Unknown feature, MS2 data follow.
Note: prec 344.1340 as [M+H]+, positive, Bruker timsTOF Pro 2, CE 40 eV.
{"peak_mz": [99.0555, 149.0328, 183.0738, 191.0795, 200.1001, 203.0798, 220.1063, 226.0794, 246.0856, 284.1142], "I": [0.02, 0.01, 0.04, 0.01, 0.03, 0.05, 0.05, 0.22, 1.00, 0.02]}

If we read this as [M+H]+, the neutral should be 344.1340 - 1.0073 = 343.1267 Da.
The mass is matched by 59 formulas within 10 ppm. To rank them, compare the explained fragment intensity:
C10H18N9O3P -0.9 ppm, 100%
C11H18ClN9O2 -1.4 ppm, 100%
C14H16F3N5O2 +3.2 ppm, 99%
Spectrum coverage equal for C14H16F3N5O2 and C10H18N9O3P. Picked C14H16F3N5O2, +3.2 ppm, RDBE 8.
Peak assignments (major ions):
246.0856 C10H11F3N3O+, loss of C4H6N2O
220.1063 C9H13F3N3+, loss of C5H4N2O2
203.0798 C9H10F3N2+, loss of C5H7N3O2
Bond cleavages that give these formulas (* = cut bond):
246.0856 *C(=O)NCC1CCc2nc(C(F)(F)F)cn2C1
220.1063 *NCC1CCc2nc(C(F)(F)F)cn2C1
203.0798 *CC1CCc2nc(C(F)(F)F)cn2C1
Best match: Cc1cc(NC(=O)NCC2CCc3nc(C(F)(F)F)cn3C2)no1 [C14H16F3N5O2]
